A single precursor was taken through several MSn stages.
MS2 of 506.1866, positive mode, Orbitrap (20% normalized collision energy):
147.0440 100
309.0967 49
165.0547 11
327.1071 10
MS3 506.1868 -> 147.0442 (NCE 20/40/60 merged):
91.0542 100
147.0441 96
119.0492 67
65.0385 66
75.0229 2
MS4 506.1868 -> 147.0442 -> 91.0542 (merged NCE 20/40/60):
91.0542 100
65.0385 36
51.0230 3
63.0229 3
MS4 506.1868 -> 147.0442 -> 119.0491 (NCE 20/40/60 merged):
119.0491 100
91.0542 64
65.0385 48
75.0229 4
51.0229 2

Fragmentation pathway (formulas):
C21H32NO13+ -(C12H25NO11)-> C9H7O2+ -(C2O2)-> C7H7+
C21H32NO13+ -(C12H25NO11)-> C9H7O2+ -(CO)-> C8H7O+
1. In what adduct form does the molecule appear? [M+NH4]+
2. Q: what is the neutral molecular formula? C21H28O13
3. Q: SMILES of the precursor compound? O=C(C=Cc1ccc(O)cc1)OCC1OC(OC2(CO)OC(CO)C(O)C2O)C(O)C(O)C1O
